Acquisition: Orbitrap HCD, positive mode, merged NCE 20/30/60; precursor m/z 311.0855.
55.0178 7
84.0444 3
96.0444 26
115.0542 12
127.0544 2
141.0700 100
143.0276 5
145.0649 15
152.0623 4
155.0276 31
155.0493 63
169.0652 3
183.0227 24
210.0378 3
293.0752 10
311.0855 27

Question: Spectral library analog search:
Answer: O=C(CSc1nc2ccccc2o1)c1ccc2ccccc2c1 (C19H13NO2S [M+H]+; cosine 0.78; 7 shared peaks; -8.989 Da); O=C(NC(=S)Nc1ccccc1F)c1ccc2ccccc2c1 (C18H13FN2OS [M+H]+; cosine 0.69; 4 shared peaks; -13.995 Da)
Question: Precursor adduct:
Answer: [M+H]+
Question: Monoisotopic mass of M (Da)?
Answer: 310.0776
Question: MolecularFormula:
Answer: C17H14N2O2S
Question: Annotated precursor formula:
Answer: C17H15N2O2S+
Question: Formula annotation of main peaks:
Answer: 155.0493 C11H7O+, 155.0276 C6H7N2OS+, 141.0700 C11H9+
Question: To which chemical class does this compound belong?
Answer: Benzenoids / Naphthalenes
Question: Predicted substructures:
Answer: ketone, thioether, benzene ring, pyrimidine
Question: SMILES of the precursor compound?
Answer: Cc1cc(=O)nc(SCC(=O)c2cccc3ccccc23)[nH]1
